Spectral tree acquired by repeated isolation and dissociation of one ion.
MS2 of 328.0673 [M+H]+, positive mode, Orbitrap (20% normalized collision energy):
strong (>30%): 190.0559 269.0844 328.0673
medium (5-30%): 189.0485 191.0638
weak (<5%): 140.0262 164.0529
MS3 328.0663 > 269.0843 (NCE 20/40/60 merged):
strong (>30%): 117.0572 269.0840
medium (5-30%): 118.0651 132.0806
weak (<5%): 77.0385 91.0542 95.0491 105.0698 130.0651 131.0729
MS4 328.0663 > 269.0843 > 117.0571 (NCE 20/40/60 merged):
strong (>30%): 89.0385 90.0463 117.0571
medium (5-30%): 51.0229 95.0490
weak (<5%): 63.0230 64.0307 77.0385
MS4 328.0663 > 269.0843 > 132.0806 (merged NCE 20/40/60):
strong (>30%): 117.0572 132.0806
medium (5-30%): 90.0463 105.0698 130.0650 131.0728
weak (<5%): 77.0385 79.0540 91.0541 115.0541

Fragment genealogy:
C17H15ClN3S+ -(CHNS)-> C16H14ClN2+
{"formula": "C17H14ClN3S", "smiles": "Cc1csc(=NN=Cc2ccccc2Cl)n1-c1ccccc1"}
